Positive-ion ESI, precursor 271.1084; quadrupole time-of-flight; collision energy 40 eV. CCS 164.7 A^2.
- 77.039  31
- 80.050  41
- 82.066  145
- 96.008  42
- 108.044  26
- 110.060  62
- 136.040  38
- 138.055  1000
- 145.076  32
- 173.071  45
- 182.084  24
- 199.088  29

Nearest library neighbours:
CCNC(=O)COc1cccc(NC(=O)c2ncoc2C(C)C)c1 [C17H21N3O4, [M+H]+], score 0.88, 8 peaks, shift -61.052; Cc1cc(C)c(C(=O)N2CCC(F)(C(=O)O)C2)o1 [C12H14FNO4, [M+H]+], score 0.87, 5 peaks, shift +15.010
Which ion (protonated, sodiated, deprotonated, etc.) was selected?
[M+H-CH3OH]+
Molecular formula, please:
C16H18N2O4
Can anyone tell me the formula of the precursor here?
C15H15N2O3+
Present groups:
ester, amide, methoxy, benzene ring
Proposed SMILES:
N(C(=O)c1ncoc1C(C)C)c1ccc(C)c(C(=O)OC)c1
Which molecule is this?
methyl 2-methyl-5-[5-(propan-2-yl)-1,3-oxazole-4-amido]benzoate
